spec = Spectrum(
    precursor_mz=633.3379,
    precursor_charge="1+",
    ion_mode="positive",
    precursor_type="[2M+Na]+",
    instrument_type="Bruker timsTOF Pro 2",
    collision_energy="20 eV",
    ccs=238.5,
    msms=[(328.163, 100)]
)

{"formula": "C16H23N3O3", "fragments": "328.163 C16H23N3NaO3+", "rdbe": "7"}
